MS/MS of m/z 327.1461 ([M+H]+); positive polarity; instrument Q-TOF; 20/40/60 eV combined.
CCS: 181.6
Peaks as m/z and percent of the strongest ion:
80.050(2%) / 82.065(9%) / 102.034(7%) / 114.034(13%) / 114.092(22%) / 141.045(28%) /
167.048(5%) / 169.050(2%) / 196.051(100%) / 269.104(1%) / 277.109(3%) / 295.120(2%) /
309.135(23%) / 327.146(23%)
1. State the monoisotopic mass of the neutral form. 326.1379
2. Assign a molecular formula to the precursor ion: C17H19N4O3+
3. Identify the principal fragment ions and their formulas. 309.135 C17H17N4O2+, 277.109 C16H13N4O+, 196.051 C11H6N3O+, 141.045 C9H5N2+, 114.092 C6H12NO+, 102.034 C7H4N+, 82.065 C5H8N+
4. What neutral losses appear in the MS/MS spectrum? H2O (water) to 309.135
5. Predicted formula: C17H18N4O3
6. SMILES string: c1(C(=O)N2CC(OC)CC2CO)ccn(-c2cccc(C#N)c2)n1
7. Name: 3-{3-[(2S,4S)-2-(hydroxymethyl)-4-methoxypyrrolidine-1-carbonyl]-1H-pyrazol-1-yl}benzonitrile
